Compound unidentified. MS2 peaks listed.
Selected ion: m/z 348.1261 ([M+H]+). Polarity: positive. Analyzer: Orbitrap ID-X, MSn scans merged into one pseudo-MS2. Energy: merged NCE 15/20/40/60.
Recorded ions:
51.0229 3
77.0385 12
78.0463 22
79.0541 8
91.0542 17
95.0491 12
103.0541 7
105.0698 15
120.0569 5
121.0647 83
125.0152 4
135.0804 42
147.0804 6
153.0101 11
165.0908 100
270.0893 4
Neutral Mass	347.1191
Precursor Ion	C18H22NO4S+
Fragments	165.0908 C10H13O2+; 135.0804 C9H11O+; 121.0647 C8H9O+; 105.0698 C8H9+; 95.0491 C6H7O+; 91.0542 C7H7+; 78.0463 C6H6+; 77.0385 C6H5+
Diagnostic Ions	91.0542 = benzyl/tropylium, 77.0385 = phenyl
Formula	C18H21NO4S
Rdbe	9
Groups	amide, alcohol, methoxy, benzene ring, thiophene
Smiles	COc1ccc(C(CCO)NC(=O)c2cc3c(s2)CCOC3)cc1
